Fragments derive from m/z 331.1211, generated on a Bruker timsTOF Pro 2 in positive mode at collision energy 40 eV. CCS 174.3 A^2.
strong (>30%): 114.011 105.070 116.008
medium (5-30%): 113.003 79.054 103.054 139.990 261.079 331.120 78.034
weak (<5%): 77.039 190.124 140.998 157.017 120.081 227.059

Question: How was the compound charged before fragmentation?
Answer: [M+H]+
Question: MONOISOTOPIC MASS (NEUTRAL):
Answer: 330.1135
Question: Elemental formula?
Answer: C18H19ClN2O2
Question: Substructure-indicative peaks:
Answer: 77.039 = phenyl
Question: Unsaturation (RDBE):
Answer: 10
Question: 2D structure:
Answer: O=C(c1ccncc1Cl)N(CCc1ccccc1)C1CCOC1
